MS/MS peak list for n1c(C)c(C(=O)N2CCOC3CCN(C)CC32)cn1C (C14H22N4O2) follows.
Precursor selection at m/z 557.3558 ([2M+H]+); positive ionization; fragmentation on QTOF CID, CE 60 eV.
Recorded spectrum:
    123.0557 100
    279.1806 21
    96.0810 7
    138.1027 7
